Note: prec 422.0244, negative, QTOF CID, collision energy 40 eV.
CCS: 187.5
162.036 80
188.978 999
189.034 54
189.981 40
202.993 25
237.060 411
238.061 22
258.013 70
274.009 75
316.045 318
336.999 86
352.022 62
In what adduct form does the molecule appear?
[M-H]-
Computed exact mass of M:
423.0319
Deduce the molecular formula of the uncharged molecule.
C17H14ClF4NO3S
Detected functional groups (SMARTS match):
amide; sulfone; benzene ring; trifluoromethyl; aryl fluoride; aryl chloride
Compound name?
2-chloro-5-methanesulfonyl-N-[1,1,1-trifluoro-2-(4-fluorophenyl)propan-2-yl]benzamide
Molecular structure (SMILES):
c1(S(C)(=O)=O)ccc(Cl)c(C(=O)NC(C)(c2ccc(F)cc2)C(F)(F)F)c1
